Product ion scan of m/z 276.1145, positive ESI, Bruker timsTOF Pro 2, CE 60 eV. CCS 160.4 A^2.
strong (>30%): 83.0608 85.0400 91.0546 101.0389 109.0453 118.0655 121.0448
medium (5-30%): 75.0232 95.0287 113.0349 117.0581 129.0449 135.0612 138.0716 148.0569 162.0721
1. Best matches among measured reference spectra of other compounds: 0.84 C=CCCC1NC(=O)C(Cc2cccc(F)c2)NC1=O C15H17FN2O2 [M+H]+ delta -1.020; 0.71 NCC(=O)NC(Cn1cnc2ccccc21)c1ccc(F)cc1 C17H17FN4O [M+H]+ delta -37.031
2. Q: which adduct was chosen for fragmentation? [M+H]+
3. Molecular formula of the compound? C14H14FN3O2
4. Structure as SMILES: C(CC#N)C1NC(=O)C(Cc2cccc(F)c2)NC1=O
5. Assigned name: 3-{5-[(3-fluorophenyl)methyl]-3,6-dioxopiperazin-2-yl}propanenitrile
